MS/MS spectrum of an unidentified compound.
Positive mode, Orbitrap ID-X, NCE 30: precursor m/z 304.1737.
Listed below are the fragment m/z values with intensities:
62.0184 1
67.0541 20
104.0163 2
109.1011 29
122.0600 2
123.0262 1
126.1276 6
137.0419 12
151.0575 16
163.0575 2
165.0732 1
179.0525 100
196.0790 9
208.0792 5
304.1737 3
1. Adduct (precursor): [M+H]+
2. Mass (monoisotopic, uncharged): 303.1657
3. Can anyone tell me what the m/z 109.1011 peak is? C8H13+
4. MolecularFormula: C18H25NOS
5. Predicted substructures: amide, thioether, benzene ring
6. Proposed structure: C1CC=C(CCNC(=O)CCSc2ccc(C)cc2)CC1
